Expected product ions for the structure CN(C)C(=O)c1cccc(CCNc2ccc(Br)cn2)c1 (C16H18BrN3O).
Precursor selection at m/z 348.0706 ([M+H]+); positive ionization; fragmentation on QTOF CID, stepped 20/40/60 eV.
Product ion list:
dominant (above 30% of base peak) | 103.0544; 131.0495; 303.0132; 348.0713
intermediate (5-30%) | 77.0389; 133.0641; 184.9717; 275.0152
minor (below 5%) | 72.0445; 105.0700; 176.1077; 181.0760; 195.0916
